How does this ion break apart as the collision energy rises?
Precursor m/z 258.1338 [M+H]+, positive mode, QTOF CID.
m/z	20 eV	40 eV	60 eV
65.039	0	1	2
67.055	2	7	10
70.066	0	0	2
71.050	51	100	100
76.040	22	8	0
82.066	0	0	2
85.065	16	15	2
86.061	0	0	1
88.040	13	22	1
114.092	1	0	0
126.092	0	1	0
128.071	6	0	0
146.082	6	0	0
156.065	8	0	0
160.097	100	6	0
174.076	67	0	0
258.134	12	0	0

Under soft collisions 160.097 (C7H14NO3+) leads; under hard collisions 71.050 (C4H7O+) leads.
Question: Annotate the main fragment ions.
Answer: 174.076 C7H12NO4+; 160.097 C7H14NO3+; 88.040 C3H6NO2+; 85.065 C5H9O+; 76.040 C2H6NO2+; 71.050 C4H7O+
Question: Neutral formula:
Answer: C12H19NO5
Question: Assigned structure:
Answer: C1COCCC1N(CC(=O)O)C(=O)C1CCCO1
